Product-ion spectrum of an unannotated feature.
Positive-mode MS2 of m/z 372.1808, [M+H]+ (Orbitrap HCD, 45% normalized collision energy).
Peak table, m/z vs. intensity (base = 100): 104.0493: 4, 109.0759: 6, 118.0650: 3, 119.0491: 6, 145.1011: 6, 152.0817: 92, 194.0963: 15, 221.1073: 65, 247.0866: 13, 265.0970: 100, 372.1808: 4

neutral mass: 371.1746
precursor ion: C22H22N5O+
fragments: 247.0866 C16H11N2O+; 221.1073 C15H13N2+; 152.0817 C7H10N3O+
formula: C22H21N5O
rdbe: 15
groups: amide; benzene ring; imidazole; pyrazole
smiles: CCc1ncn(C)c1NC(=O)c1cc(-c2ccccc2)n(-c2ccccc2)n1
